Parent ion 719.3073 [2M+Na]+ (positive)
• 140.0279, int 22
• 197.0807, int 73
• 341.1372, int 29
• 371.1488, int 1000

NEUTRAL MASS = 348.1586
FORMULA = C20H20N4O2
FRAGMENTS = 371.1488 C20H20N4NaO2+
SMILES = Cc1cc(NC(=O)CC2OCCc3ccccc32)n(-c2ccccn2)n1
NAME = 2-(3,4-dihydro-1H-2-benzopyran-1-yl)-N-[3-methyl-1-(pyridin-2-yl)-1H-pyrazol-5-yl]acetamide
INSTRUMENT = Bruker timsTOF Pro 2
COLLISION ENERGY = 60 eV
CCS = 259.7
